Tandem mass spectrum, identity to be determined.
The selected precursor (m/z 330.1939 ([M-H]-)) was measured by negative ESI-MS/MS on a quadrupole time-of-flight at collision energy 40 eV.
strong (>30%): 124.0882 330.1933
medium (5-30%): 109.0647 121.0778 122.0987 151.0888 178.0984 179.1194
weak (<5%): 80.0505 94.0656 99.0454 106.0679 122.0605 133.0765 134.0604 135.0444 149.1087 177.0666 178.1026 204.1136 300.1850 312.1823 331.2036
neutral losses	H2O (water) to 312.1823
formula	C17H25N5O2
smiles	CCc1cc(NC(=O)C2CCCOC2c2cnn(CC)c2)n(C)n1
name	rac-(2R,3R)-N-(3-ethyl-1-methyl-1H-pyrazol-5-yl)-2-(1-ethyl-1H-pyrazol-4-yl)oxane-3-carboxamide
